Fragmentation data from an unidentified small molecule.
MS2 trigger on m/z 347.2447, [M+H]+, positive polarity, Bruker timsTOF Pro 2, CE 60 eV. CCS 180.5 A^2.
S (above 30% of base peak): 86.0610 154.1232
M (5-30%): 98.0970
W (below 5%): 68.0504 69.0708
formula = C19H30N4O2
groups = amide; tertiary amine; piperidine; morpholine; pyrazole
name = 4-cyclopentyl-3-{4-[(1H-pyrazol-1-yl)methyl]piperidine-1-carbonyl}morpholine
smiles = O=C(C1COCCN1C1CCCC1)N1CCC(Cn2cccn2)CC1
